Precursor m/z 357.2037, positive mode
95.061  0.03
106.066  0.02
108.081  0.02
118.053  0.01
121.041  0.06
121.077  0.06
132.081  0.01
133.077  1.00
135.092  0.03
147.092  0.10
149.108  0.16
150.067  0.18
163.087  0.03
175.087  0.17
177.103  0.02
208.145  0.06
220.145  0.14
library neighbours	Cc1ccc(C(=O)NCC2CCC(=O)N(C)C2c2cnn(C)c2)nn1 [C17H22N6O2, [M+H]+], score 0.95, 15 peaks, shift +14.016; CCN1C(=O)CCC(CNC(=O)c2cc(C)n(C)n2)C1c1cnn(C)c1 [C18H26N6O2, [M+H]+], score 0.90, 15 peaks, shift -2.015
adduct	[M+H]+
formula	C18H24N6O2
fragments	220.145 C12H18N3O+; 175.087 C10H11N2O+; 150.067 C7H8N3O+; 149.108 C9H13N2+; 133.077 C8H9N2+
smiles	CCN1C(=O)CCC(CNC(=O)c2ccc(C)nn2)C1c1cnn(C)c1
name	N-{[(2S,3R)-1-ethyl-2-(1-methyl-1H-pyrazol-4-yl)-6-oxopiperidin-3-yl]methyl}-6-methylpyridazine-3-carboxamide
instrument	Bruker timsTOF Pro 2
collision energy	40 eV
ccs	186.1
